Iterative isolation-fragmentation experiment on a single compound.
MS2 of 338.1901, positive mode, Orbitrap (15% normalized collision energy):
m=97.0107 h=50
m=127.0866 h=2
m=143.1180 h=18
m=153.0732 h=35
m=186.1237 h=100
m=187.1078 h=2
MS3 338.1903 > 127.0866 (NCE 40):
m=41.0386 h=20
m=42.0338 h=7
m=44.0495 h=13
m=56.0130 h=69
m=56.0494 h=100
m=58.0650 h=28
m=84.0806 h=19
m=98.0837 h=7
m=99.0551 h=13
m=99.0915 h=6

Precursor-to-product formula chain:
C17H28N3O2S+ -(C11H17NOS)-> C6H11N2O+
Which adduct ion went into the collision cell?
[M+H]+
Assigned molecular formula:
C17H27N3O2S
Best-matching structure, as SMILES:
CC(=O)N1CCCN(C(=O)NC(CC(C)C)c2cccs2)CC1
